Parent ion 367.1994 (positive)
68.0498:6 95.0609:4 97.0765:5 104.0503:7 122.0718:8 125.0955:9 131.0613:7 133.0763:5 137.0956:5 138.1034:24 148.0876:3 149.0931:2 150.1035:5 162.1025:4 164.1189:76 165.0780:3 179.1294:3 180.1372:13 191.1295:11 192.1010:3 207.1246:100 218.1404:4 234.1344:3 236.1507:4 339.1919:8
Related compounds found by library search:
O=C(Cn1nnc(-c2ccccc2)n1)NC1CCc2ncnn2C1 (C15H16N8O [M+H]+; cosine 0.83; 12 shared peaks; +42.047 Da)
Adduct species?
[M+H]+
MONOISOTOPIC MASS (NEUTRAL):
366.1917
Formula:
C18H22N8O
2D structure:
CC(C)c1nc2n(n1)CC(NC(=O)Cn1nnc(-c3ccccc3)n1)CC2
Instrument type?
Bruker timsTOF Pro 2
Which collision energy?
40 eV
CCS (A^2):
181.9
